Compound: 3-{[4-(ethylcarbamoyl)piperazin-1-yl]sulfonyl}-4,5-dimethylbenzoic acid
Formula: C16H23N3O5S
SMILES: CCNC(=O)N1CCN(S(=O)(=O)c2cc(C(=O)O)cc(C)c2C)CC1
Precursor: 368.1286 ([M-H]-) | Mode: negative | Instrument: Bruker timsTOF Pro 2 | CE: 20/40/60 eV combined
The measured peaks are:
dominant, > 30 %: m/z 253.1019 [C12H17N2O2S-]; 368.1291 [C16H22N3O5S-]; 297.0913 [C13H17N2O4S-]; 169.0328 [C8H9O2S-]; 184.0435 [C8H10NO2S-]
intermediate, 5–30 %: m/z 149.0390 [C4H9N2O2S-]
minor, ≤ 5 %: m/z 105.0707 [C8H9-]; 156.1145 [C7H14N3O-]
CCS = 194.0
